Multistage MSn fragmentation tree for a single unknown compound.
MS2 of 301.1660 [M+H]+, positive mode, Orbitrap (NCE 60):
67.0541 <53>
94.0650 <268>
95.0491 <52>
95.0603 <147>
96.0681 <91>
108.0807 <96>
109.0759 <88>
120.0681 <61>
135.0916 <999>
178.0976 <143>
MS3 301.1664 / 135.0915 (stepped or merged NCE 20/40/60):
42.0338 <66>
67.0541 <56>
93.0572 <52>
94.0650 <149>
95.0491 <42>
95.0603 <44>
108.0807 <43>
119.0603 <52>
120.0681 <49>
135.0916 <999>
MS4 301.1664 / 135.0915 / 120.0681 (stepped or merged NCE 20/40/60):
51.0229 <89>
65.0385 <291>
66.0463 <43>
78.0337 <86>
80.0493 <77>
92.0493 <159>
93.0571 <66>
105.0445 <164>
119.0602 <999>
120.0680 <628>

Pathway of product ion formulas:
C16H21N4O2+, minus C8H10N2O2 gives C8H11N2+, minus CH3 gives C7H8N2+
- MolecularFormula: C16H20N4O2
- 2D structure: COc1cccc(NC(=O)NC2CCCc3nn(C)cc32)c1
